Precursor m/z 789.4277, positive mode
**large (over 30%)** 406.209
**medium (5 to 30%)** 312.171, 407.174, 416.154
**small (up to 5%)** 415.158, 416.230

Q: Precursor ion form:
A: [2M+Na]+
Q: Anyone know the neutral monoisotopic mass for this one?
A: 383.2209
Q: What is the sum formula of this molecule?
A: C22H29N3O3
Q: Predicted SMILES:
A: COc1ccc(CN(CC2CCC2)C(=O)C2CC2c2cnn(C)c2)c(OC)c1
Q: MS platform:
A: Bruker timsTOF Pro 2
Q: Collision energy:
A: 20 eV
Q: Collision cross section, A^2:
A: 278.4
